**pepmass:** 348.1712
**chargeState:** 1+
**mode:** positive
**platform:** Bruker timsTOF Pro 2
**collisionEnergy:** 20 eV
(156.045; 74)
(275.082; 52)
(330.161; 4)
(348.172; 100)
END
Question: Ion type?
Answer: [M+H]+
Question: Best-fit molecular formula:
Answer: C21H21N3O2
Question: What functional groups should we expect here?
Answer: amide, benzene ring, pyridine
Question: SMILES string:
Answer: CCN(CC)C(=O)c1ccc(NC(=O)c2cccc3cccnc23)cc1
